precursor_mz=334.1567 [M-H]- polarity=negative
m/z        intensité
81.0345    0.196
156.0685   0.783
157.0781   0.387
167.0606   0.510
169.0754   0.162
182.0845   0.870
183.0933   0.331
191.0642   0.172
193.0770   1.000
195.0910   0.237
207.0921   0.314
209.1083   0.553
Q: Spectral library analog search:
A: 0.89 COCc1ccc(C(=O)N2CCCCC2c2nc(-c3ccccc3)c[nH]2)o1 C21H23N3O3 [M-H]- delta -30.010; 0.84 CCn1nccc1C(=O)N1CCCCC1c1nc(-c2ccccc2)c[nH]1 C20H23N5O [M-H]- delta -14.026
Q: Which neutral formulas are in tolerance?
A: C13H21N9S (-0.3 ppm), C20H21N3O2 (+1.8 ppm), C10H22FN9OS (-3.7 ppm), C12H25F4N3OS (-4.4 ppm), C18H20F3N3 (+9.1 ppm); 36 CHNOPSFCl formulas within 10 ppm
Q: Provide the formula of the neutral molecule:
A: C20H21N3O2
Q: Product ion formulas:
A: 209.1083 C14H13N2-; 207.0921 C14H11N2-; 193.0770 C13H9N2-; 183.0933 C12H11N2-; 182.0845 C12H10N2-; 167.0606 C11H7N2-; 157.0781 C10H9N2-; 156.0685 C10H8N2-
Q: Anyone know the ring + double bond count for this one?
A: 12
Q: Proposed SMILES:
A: c1ccccc1-c1c[nH]c(C2CCCCN2C(=O)c2occc2C)n1
Q: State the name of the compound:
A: 1-(3-methylfuran-2-carbonyl)-2-(4-phenyl-1H-imidazol-2-yl)piperidine
Q: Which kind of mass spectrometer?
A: Bruker timsTOF Pro 2
Q: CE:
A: 60 eV
Q: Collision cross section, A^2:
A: 184.4
